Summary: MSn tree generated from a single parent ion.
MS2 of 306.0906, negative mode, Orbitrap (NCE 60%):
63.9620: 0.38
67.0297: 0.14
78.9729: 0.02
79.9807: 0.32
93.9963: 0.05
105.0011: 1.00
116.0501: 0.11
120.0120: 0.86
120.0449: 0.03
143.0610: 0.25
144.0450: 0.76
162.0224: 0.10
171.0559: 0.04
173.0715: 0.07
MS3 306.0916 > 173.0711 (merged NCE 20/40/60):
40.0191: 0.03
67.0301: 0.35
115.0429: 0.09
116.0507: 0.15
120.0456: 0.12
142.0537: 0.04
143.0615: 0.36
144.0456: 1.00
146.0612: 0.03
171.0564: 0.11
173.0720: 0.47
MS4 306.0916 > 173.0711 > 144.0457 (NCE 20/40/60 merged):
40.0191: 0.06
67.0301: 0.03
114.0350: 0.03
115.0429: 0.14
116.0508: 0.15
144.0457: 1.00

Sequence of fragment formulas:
C14H16N3O3S- -(C4H7NO2S)-> C10H9N2O- -(CH3N)-> C9H6NO-
1. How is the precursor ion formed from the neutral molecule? [M-H]-
2. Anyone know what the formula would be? C14H17N3O3S
3. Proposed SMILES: C1CC1S(=O)(=O)NCC(O)c1ccc(-n2cccn2)cc1
